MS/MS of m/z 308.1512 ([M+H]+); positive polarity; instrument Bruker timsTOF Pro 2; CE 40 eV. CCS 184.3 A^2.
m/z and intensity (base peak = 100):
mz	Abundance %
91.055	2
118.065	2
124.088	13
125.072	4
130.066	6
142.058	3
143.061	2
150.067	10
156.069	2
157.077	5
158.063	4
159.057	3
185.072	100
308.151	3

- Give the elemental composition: C17H17N5O
- Translate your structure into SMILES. CCc1ncc(NC(=O)c2cnn(-c3ccccc3C)c2)cn1
